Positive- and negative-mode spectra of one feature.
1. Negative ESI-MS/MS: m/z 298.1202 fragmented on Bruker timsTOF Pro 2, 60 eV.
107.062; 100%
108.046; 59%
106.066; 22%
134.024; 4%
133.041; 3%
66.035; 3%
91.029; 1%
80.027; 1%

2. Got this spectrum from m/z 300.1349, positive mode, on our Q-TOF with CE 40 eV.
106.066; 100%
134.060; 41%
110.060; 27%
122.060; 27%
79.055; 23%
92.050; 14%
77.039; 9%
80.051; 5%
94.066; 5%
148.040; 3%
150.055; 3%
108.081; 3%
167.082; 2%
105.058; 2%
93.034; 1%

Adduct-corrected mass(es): 299.1275 from 298.1202 as [M-H]-; 299.1276 from 300.1349 as [M+H]+.
Q: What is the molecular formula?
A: C16H17N3O3
Q: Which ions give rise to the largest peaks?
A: from the [M-H]- precursor, 134.024 C7H4NO2-, 133.041 C7H5N2O-, 108.046 C6H6NO-, 107.062 C6H7N2-, 106.066 C7H8N-
Q: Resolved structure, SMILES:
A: NC(=O)COc1cccc(NC(=O)c2cc[nH]c2C2CC2)c1
Q: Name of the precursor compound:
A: N-[3-(carbamoylmethoxy)phenyl]-2-cyclopropyl-1H-pyrrole-3-carboxamide
